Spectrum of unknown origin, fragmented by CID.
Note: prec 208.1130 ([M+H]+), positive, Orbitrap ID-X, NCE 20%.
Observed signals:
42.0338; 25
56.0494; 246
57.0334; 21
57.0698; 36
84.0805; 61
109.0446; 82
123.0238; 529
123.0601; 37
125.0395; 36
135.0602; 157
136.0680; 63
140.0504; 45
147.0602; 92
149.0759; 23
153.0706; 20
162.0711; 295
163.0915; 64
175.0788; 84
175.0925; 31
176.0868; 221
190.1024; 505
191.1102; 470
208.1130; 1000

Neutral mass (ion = [M+H]+): 208.1130 - 1.0073 = 207.1057 Da.
Exam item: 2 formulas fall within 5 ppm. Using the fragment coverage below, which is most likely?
C12H14FNO -1.1 ppm, 99%
C15H13N +4.5 ppm, 12%
Under C12H14FNO, m/z 190.1024 reads as C12H13FN+; under C15H13N it has no valid formula.
Taking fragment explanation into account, C12H14FNO ranks highest (-1.1 ppm; RDBE 6).
The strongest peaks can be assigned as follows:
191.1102 C12H14FN+, loss of HO
190.1024 C12H13FN+, loss of water (H2O)
176.0868 C11H11FN+, loss of CH4O
175.0788 C11H10FN+, loss of CH5O
162.0711 C10H9FN+, loss of C2H6O
147.0602 C10H8F+, loss of C2H7NO
135.0602 C9H8F+, loss of C3H7NO
109.0446 C7H6F+, loss of C5H9NO; fluorobenzyl
56.0494 C3H6N+, loss of C9H9FO
The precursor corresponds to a C12H14FNO species with structure CCC(=NO)C(C)=Cc1ccc(F)cc1.
